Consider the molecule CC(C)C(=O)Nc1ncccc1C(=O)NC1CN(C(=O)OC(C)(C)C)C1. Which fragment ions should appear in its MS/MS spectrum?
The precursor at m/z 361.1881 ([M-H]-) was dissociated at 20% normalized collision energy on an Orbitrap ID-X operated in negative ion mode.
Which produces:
41.9979 | 58
185.0456 | 6
187.0614 | 17
188.0820 | 6
244.1076 | 12
287.1136 | 100
291.1449 | 9
361.1869 | 36
